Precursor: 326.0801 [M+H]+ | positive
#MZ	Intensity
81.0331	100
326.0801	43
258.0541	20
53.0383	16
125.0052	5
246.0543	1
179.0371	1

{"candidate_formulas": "C16H12ClN5O (-0.7 ppm), C9H18ClF2NO7 (-3.6 ppm), C14H16NO6P (+4.0 ppm), C19H10F3NO (+4.2 ppm); 40 CHNOPSFCl formulas within 5 ppm", "formula": "C16H12ClN5O", "groups": "benzene ring; furan; pyrazole; pyrimidine; aryl chloride", "smiles": "Clc1ccccc1-n1ncc2c(NCc3ccco3)ncnc21", "instrument": "Orbitrap ID-X", "collision_energy": "stepped or merged NCE 20/30/60"}
